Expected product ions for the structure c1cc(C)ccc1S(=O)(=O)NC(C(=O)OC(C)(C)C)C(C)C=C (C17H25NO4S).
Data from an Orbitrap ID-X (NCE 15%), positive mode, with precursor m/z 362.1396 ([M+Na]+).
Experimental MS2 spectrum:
strong (>30%): 306.0771 [C13H17NNaO4S+]
medium (5-30%): 79.0207 238.0892 [C12H16NO2S+] 362.1390 [C17H25NNaO4S+]
